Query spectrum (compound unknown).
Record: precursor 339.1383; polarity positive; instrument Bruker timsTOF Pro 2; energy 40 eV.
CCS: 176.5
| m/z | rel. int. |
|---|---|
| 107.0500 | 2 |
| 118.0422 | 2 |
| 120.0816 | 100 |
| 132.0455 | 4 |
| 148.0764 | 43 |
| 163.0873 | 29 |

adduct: [M+H]+
formula: C16H22N2O4S
smiles: CNC(=O)c1ccc(CNC(=O)C(C)(C)S(=O)(=O)C2CC2)cc1
